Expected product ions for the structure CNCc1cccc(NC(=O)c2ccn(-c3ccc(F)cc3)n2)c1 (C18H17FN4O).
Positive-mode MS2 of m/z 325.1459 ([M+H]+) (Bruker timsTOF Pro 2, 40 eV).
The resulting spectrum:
Mid (5-30%):
109.046 132.045 250.090 276.094
High (above 30% of base peak):
130.066 189.047 251.098 294.105
